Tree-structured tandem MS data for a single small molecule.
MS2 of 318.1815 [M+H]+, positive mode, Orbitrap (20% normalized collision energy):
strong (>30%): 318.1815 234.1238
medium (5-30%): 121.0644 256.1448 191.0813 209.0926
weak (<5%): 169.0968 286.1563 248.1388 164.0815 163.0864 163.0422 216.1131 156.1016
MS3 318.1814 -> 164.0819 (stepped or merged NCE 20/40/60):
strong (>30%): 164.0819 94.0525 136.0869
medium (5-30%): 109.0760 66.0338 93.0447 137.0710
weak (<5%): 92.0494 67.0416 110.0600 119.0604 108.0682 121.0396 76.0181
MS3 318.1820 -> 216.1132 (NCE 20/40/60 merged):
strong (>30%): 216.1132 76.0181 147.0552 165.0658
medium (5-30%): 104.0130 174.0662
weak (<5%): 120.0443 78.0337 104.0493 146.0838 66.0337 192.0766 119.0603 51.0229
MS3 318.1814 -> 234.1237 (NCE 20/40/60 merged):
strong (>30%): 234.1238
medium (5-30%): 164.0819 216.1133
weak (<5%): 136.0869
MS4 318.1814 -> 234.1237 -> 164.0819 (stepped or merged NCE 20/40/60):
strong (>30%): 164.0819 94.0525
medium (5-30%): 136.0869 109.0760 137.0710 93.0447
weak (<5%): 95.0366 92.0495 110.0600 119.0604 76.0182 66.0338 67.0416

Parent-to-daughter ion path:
C17H24N3O3+ -(C9H14O2)-> C8H10N3O+
C17H24N3O3+ -(C5H10O2)-> C12H14N3O+
C17H24N3O3+ -(C5H8O)-> C12H16N3O2+ -(C4H6O)-> C8H10N3O+
{"formula": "C17H23N3O3", "smiles": "CC(C)C(=O)Nc1cc(C(=O)N2CCOCC2C2CC2)ccn1", "name": "N-[4-(3-cyclopropylmorpholine-4-carbonyl)pyridin-2-yl]-2-methylpropanamide"}
